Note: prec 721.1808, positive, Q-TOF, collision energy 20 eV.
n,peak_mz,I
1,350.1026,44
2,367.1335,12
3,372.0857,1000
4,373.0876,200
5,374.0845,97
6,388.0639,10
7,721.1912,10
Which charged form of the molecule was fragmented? [2M+Na]+. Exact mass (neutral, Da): 349.0959. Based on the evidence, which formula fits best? C15H18F3NO3S.
